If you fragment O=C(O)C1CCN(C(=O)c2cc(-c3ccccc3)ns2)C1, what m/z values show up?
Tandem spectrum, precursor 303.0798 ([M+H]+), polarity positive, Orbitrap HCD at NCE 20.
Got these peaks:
S, > 30 %: m/z 303.0797
M, 5–30 %: m/z 188.0164 162.0372
W, ≤ 5 %: m/z 285.0695 98.0599 62.0185
